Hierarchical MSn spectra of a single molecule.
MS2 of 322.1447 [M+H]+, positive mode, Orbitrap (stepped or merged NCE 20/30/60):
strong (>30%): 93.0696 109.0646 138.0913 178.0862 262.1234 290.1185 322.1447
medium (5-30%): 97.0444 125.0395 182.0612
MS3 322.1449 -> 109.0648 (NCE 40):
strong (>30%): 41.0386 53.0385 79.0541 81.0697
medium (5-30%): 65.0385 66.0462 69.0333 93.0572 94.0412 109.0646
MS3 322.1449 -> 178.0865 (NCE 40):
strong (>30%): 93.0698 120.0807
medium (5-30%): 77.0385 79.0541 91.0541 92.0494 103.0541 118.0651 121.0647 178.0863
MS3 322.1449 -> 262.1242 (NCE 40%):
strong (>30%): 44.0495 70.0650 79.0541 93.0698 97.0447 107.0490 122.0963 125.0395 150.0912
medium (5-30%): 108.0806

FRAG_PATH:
C17H21FNO4+ -(C10H12FNO3)-> C7H9O+
C17H21FNO4+ -(C7H9FO2)-> C10H12NO2+
C17H21FNO4+ -(C2H4O2)-> C15H17FNO2+
Give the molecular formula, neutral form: C17H20FNO4. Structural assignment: COC(=O)C1CC12CCN(C(=O)COc1ccc(F)cc1)CC2.
